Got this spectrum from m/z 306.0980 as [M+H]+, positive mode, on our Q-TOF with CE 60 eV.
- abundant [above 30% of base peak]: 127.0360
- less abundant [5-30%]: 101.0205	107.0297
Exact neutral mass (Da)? 305.0897. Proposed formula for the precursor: C13H18F2NO3S+. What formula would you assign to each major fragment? 127.0360 C7H5F2+; 107.0297 C7H4F+. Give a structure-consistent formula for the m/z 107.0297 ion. C7H4F+. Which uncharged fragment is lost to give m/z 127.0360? C6H13NO3S. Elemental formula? C13H17F2NO3S. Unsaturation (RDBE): 5. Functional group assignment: amide, sulfone, benzene ring, aryl fluoride. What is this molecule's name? N-[1-(2,5-difluorophenyl)propyl]-3-methanesulfonylpropanamide. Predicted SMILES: CCC(NC(=O)CCS(C)(=O)=O)c1cc(F)ccc1F.
